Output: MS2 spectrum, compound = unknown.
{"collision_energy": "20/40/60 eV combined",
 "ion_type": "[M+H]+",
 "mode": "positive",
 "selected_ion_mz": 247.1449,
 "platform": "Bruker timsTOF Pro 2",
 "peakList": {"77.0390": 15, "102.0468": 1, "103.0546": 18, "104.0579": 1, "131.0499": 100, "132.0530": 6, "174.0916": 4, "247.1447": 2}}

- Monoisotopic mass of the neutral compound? 246.1368
- Molecular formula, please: C14H18N2O2
- Anyone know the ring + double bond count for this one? 7
- What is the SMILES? CNC(=O)CC(C)NCc1coc2ccccc12
- Which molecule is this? 3-{[(1-benzofuran-3-yl)methyl]amino}-N-methylbutanamide
